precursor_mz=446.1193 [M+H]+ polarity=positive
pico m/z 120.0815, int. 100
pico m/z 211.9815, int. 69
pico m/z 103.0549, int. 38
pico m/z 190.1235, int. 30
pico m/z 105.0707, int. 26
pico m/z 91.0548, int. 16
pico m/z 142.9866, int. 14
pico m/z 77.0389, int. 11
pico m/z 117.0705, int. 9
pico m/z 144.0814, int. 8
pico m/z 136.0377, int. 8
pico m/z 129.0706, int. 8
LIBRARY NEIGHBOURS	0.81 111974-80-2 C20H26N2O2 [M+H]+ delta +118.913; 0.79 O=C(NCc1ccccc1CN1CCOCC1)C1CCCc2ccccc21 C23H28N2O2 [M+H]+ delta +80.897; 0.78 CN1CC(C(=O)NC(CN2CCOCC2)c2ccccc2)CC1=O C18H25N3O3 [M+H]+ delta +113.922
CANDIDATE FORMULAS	C12H25FN7O4PS2 (-2.4 ppm), C19H22F3N3O2S2 (+3.3 ppm), C12H22Cl2FN9O4 (-8.0 ppm); 273 CHNOPSFCl formulas within 10 ppm
FORMULA	C19H22F3N3O2S2
PRECURSOR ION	C19H23F3N3O2S2+
FRAGMENTS	211.9815 C6H5F3NS2+; 91.0548 C7H7+; 77.0389 C6H5+
SMILES	Cc1nc(SC(F)(F)F)sc1CC(=O)NC(CN1CCOCC1)c1ccccc1
INSTRUMENT	Bruker timsTOF Pro 2
COLLISION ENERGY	60 eV
CCS	197.9
